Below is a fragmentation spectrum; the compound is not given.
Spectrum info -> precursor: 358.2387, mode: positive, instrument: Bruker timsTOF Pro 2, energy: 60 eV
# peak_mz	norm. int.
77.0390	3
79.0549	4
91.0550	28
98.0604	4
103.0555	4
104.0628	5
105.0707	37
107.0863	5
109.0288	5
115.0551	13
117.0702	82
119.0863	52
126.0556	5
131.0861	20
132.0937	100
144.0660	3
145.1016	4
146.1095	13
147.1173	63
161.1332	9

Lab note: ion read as [M+H]+, so M = 358.2387 - 1.0073 = 357.2314 Da.
The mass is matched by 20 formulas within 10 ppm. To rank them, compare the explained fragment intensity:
C22H31NO3 +2.9 ppm, 99%
C16H32N5O2P +5.8 ppm, 97%
C15H28FN7O2 +7.2 ppm, 97%
C20H28FN5 -4.1 ppm, 96%
C15H31N7OS +1.0 ppm, 94%
Coverage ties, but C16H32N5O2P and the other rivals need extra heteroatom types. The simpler C22H31NO3 is right (+2.9 ppm; RDBE 8).
Taking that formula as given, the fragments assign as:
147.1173 C11H15+, loss of C11H17NO3
146.1095 C11H14+, loss of C11H18NO3
132.0937 C10H12+, loss of C12H20NO3
131.0861 C10H11+, loss of C12H21NO3
119.0863 C9H11+, loss of C13H21NO3
117.0702 C9H9+, loss of C13H23NO3
91.0550 C7H7+, loss of C15H25NO3; benzyl/tropylium
Result: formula C22H31NO3, SMILES C1(CC(=O)N2CCCC2(C)Cc2ccc(C(C)(C)C)cc2)COC(=O)C1
